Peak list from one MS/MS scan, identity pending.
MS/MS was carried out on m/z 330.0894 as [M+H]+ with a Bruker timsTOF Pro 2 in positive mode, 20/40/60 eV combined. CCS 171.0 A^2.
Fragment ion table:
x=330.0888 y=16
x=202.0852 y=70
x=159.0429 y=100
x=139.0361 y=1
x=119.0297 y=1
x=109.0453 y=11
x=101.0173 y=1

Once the [M+H]+ adduct is accounted for, M = 330.0894 - 1.0073 = 329.0821 Da.
Elemental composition C14H14F3N3OS (+3.5 ppm, RDBE 8), picked from 73 formulas within 10 ppm.
Key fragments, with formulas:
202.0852 C10H11F3N+, loss of C4H4N2OS
159.0429 C8H6F3+, loss of C6H9N3OS
109.0453 C7H6F+, loss of C7H9F2N3OS
Conclusion: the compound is c1cc(C(F)(F)F)ccc1CN(C)CC(=O)Nc1nccs1, formula C14H14F3N3OS.
